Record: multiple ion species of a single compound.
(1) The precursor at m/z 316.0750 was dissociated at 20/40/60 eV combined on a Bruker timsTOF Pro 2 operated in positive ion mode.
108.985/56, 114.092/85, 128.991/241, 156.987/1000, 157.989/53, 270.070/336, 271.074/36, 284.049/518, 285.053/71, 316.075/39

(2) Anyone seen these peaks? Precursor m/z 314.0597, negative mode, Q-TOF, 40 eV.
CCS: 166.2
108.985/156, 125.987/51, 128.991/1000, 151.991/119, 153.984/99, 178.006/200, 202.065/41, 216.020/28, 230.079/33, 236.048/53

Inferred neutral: 315.0677 from 316.0750 as [M+H]+; 315.0670 from 314.0597 as [M-H]-
1. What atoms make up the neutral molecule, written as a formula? C14H15ClFNO4
2. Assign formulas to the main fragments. from the [M+H]+ precursor, 284.049 C13H12ClFNO3+, 270.070 C13H14ClFNO2+, 156.987 C7H3ClFO+, 128.991 C6H3ClF+, 114.092 C6H12NO+
3. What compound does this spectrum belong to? 1-(4-chloro-2-fluorobenzoyl)-2-(methoxymethyl)pyrrolidine-2-carboxylic acid
4. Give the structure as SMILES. COCC1(C(=O)O)CCCN1C(=O)c1ccc(Cl)cc1F
